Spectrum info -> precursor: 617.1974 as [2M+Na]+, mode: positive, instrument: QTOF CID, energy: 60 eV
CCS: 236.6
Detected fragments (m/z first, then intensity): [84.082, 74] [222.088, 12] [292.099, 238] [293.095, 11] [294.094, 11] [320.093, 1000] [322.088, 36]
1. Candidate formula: C14H19NO4S
2. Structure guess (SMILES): CCc1ccccc1S(=O)(=O)N1CCCC1(C)C(=O)O
